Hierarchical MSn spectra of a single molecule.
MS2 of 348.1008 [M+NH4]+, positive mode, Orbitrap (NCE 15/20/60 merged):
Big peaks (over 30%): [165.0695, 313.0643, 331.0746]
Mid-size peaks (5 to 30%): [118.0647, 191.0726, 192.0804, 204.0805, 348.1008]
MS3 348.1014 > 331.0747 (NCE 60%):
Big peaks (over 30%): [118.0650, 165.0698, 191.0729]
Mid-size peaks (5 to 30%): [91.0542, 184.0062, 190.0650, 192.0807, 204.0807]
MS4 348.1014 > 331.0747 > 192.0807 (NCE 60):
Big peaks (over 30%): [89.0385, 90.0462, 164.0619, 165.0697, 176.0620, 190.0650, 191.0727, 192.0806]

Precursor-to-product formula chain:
C16H18N3O4S+ -(H3N)-> C16H15N2O4S+
What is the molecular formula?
C16H14N2O4S
Tentative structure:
N#Cc1ccccc1S(=O)(=O)NCCc1cccc(C(=O)O)c1
